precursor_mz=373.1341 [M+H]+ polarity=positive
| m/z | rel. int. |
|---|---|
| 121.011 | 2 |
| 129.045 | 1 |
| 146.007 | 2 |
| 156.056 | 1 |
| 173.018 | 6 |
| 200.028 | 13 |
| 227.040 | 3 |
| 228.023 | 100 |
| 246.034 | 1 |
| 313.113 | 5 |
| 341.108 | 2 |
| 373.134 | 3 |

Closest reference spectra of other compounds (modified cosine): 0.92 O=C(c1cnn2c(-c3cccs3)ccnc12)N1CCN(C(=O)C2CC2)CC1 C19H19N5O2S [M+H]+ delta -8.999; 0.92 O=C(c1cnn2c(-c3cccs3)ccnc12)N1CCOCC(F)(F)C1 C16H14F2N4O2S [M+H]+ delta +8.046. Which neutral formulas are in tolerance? C18H20N4O3S (+3.3 ppm), C13H18F2N8OS (-6.5 ppm), C12H22ClF5N2O3 (+7.8 ppm); 112 CHNOPSFCl formulas within 10 ppm. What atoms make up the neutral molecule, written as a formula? C18H20N4O3S. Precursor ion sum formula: C18H21N4O3S+. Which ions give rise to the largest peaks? 313.113 C16H17N4OS+, 228.023 C11H6N3OS+, 200.028 C10H6N3S+. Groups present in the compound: ester, amide, methoxy, thiophene, pyrazole, pyrimidine. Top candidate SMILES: CCC(CC)(NC(=O)c1cnn2c(-c3cccs3)ccnc12)C(=O)OC. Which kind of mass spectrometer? Bruker timsTOF Pro 2. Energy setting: 20/40/60 eV combined. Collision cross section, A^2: 185.0.
